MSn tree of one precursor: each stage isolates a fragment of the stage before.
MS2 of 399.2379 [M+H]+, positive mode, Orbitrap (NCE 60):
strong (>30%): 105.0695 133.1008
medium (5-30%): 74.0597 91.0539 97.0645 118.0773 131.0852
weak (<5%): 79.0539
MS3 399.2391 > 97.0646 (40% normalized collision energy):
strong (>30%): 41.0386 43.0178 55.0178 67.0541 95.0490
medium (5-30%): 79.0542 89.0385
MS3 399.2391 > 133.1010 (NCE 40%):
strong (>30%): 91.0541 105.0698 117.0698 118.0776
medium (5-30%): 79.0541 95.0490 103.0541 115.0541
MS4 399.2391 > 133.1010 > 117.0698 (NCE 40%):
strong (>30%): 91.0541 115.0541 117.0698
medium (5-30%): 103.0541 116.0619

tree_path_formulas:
C22H31N4O3+ -(C16H22N4O2)-> C6H9O+
C22H31N4O3+ -(C12H18N4O3)-> C10H13+ -(CH4)-> C9H9+
Formula: C22H30N4O3
Smiles: CC(C)c1ccc(Cn2nccc2NC(=O)N2CCOC3(CCCOC3)C2)cc1
